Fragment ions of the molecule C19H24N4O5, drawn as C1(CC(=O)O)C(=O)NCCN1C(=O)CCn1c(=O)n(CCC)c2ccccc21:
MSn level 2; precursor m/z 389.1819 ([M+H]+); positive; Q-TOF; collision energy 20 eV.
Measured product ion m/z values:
389.1828;0.13 (C19H25N4O5+),371.1728;0.09 (C19H23N4O4+),231.1134;1.00 (C13H15N2O2+),195.0775;0.06 (C9H11N2O3+),189.1026;0.13 (C11H13N2O+)
